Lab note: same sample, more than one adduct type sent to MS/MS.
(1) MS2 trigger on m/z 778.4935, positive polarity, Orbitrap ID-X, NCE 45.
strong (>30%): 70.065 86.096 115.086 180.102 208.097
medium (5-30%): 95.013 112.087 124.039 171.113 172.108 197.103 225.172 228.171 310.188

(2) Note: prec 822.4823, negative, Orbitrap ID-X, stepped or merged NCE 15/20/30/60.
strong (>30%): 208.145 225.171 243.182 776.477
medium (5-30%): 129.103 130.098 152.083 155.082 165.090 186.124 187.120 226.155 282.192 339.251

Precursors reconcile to 777.4862 from 778.4935 as [M+H]+, 777.4841 from 822.4823 as [M+HCOO]-.
Which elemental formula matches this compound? C36H63N11O8. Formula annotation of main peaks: from the [M+H]+ precursor, 208.097 C11H14NO3+; 180.102 C10H14NO2+; 115.086 C5H11N2O+; 86.096 C5H12N+; 70.065 C4H8N+. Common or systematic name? 2-furoyl-LIGRLO-amide. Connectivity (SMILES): CCC(C)C(NC(=O)C(CC(C)C)NC(=O)c1ccco1)C(=O)NCC(=O)NC(CCCN=C(N)N)C(=O)NC(CC(C)C)C(=O)NC(CCCN)C(N)=O.
